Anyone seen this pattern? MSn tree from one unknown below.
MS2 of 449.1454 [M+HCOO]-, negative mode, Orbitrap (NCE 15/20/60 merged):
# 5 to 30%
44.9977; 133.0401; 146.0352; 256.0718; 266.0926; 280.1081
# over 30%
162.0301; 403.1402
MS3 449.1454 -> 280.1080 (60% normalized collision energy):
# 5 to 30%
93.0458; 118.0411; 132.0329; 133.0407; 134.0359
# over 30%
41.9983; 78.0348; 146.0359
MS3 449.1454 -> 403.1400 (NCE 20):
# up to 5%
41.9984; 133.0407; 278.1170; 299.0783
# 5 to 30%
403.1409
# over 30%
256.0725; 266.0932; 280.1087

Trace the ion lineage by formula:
C23H21N4O6- -(C7H7NO4)-> C16H14N3O2-
C23H21N4O6- -(CH2O2)-> C22H19N4O4-
Q: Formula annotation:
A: C22H20N4O4
Q: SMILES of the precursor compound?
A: O=C(Cn1c(=O)n(CCc2ccccc2)c(=O)c2ncccc21)NCc1ccco1
